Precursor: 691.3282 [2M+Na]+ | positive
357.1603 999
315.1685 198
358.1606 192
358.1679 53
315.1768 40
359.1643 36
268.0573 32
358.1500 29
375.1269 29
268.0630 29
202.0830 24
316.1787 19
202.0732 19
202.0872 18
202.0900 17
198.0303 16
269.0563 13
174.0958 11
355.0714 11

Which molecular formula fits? C18H23FN2O3. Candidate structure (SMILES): COCCn1c(C(=O)N2CCCOC(CF)C2)cc2ccccc21. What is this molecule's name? 2-[2-(fluoromethyl)-1,4-oxazepane-4-carbonyl]-1-(2-methoxyethyl)-1H-indole. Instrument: Bruker timsTOF Pro 2. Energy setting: 60 eV. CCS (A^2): 249.5.
